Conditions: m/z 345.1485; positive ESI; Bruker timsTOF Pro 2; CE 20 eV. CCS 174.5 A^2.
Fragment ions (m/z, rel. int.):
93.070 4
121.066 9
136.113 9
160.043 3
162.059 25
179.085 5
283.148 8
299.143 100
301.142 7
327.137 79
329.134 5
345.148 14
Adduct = [M+H]+
Neutral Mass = 344.1406
Formula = C15H24N2O5S
Precursor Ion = C15H25N2O5S+
Fragments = 327.137 C15H23N2O4S+, 299.143 C14H23N2O3S+, 162.059 C6H12NO2S+
Smiles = CS(=O)(=O)N1CCC(CNC(=O)C2(C(=O)O)CC3(CCC3)C2)C1
Name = 2-{[(1-methanesulfonylpyrrolidin-3-yl)methyl]carbamoyl}spiro[3.3]heptane-2-carboxylic acid
